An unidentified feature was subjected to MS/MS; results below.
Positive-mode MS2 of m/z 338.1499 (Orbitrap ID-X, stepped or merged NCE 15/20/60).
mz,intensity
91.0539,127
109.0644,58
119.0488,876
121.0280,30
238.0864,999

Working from [M+H]+: M = 338.1499 - 1.0073 = 337.1426 Da.
Candidates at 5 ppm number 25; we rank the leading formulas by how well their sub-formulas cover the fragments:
C19H19N3O3 -0.1 ppm, 100%
C9H17F2N9O3 +1.1 ppm, 100%
C14H20ClN7O +2.5 ppm, 100%
C13H20N7O2P +3.0 ppm, 100%
C12H16FN9O2 +4.5 ppm, 100%
Candidate C19H19N3O3 preferred (-0.1 ppm, RDBE 12); candidates such as C9H17F2N9O3 achieve the same coverage only with more heteroatom kinds.
Annotated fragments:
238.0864 C15H12NO2+, loss of C4H8N2O
119.0488 C8H7O+, loss of C11H13N3O2
91.0539 C7H7+, loss of C12H13N3O3
Substructures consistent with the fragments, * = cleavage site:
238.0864 *C(=O)c1ccc(NC(=O)c2ccccc2C)cc1
119.0488 *C(=O)c1ccccc1C
91.0539 *c1ccccc1C
Everything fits Cc1ccccc1C(=O)Nc1ccc(C(=O)NNC(=O)C2CC2)cc1, a C19H19N3O3 molecule.
